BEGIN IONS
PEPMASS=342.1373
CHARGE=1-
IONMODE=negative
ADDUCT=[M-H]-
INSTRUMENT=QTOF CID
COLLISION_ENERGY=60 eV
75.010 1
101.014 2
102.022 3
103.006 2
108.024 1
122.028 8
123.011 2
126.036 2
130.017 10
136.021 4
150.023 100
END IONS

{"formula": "C17H18FN5O2", "smiles": "CN1C(=O)CC(CNc2nc3cc(F)ccc3o2)C1c1cnn(C)c1"}
